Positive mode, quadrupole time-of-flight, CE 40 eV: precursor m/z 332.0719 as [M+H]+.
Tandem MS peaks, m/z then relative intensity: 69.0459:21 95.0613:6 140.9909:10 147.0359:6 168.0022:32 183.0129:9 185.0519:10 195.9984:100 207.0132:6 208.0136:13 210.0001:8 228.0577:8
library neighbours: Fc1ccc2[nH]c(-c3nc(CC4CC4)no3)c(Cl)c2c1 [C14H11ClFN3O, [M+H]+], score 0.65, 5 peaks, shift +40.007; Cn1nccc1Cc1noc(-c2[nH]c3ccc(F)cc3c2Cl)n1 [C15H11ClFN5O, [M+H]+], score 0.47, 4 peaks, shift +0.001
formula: C15H11ClFN5O
fragments: 168.0022 C8H4ClFN+, 69.0459 C3H5N2+
smiles: CC(c1noc(-c2[nH]c3ccc(F)cc3c2Cl)n1)n1ccnc1
